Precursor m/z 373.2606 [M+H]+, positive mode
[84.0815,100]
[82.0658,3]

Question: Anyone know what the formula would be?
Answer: C21H32N4O2
Question: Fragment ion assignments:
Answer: 84.0815 C5H10N+, 82.0658 C5H8N+
Question: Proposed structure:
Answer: Cc1cccc(C)c1CCNC(=O)N1CCN(C(=O)C2CCCN2C)CC1
Question: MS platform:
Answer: Bruker timsTOF Pro 2
Question: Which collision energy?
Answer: 40 eV
Question: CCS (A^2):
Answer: 183.1
